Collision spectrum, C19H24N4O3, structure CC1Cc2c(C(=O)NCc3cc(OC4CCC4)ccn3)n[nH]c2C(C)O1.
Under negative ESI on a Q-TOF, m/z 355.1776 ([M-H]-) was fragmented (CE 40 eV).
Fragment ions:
strong (>30%): 107.0612 148.0284 149.0358 311.1517
medium (5-30%): 93.0220 121.0407 202.0971 257.0985 355.1741
weak (<5%): 120.0308 257.1069 311.1821
